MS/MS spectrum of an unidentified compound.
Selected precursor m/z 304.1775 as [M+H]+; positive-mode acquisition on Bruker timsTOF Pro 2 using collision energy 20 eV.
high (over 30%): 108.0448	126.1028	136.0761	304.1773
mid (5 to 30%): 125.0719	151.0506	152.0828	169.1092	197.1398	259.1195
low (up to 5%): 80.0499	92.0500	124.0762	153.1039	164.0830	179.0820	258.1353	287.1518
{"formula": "C15H21N5O2", "smiles": "CCCn1cc(NC(=O)NCc2cccnc2OCC)cn1"}
